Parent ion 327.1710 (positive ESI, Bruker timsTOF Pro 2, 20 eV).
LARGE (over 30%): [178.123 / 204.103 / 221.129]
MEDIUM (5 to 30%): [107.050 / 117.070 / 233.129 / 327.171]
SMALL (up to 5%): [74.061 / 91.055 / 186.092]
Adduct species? [M+H]+
Which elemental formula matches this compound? C19H22N2O3
What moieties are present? phenol; urea; benzene ring; morpholine
Name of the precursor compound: 2-benzyl-N-[(4-hydroxyphenyl)methyl]morpholine-4-carboxamide
Which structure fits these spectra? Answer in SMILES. O=C(NCc1ccc(O)cc1)N1CCOC(Cc2ccccc2)C1
